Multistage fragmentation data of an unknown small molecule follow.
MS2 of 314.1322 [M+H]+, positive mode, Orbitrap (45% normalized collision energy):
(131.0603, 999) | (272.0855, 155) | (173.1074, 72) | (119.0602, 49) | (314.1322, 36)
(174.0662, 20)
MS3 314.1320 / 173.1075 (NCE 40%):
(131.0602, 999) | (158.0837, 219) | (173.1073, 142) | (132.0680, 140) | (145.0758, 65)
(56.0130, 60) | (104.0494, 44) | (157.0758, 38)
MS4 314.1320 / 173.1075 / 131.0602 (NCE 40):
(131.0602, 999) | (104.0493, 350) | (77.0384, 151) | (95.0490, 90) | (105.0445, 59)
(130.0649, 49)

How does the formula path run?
C17H20N3OS+, minus C6H7NOS gives C11H13N2+, minus C3H6 gives C8H7N2+
{"formula": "C17H19N3OS", "smiles": "CC(C)n1cnc2cc(CNC(=O)Cc3ccsc3)ccc21", "name": "N-{[1-(PROPAN-2-YL)-1H-1,3-BENZODIAZOL-5-YL]METHYL}-2-(THIOPHEN-3-YL)ACETAMIDE"}
